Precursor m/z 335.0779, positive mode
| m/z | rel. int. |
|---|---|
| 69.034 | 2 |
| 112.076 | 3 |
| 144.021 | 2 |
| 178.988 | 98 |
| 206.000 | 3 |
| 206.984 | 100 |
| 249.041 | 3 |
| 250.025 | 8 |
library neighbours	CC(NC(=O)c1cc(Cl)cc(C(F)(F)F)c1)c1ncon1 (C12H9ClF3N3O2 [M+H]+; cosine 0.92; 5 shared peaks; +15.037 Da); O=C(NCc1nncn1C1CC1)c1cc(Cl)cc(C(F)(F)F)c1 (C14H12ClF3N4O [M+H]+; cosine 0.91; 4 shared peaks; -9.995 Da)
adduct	[M+H]+
neutral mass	334.0696
candidate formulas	C14H14ClF3N2O2 (+3.1 ppm), C17H11ClN6 (-8.2 ppm), C13H22Cl2F2OS (-9.1 ppm); 100 CHNOPSFCl formulas within 10 ppm
formula	C14H14ClF3N2O2
smiles	O=C(NCCNC(=O)C1CC1)c1cc(Cl)cc(C(F)(F)F)c1
name	3-chloro-N-[2-(cyclopropylformamido)ethyl]-5-(trifluoromethyl)benzamide
instrument	Bruker timsTOF Pro 2
collision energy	60 eV
ccs	179.2
